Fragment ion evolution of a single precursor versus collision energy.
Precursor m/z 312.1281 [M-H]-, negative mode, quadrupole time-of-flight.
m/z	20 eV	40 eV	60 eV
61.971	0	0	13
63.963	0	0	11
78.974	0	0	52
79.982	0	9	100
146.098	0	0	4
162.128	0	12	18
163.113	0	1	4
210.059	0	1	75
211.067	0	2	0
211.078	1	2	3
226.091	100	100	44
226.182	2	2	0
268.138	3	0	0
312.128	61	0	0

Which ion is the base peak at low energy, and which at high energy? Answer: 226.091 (C11H16NO2S-) and 79.982 (H2NO2S-), respectively.
FRAGMENTS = 226.091 C11H16NO2S-, 210.059 C10H12NO2S-, 79.982 H2NO2S-, 78.974 HNO2S-, 63.963 O2S-, 61.971 NOS-
FORMULA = C15H23NO4S
SMILES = Cc1ccc(C(C)(C)C)cc1S(=O)(=O)NCCCC(=O)O
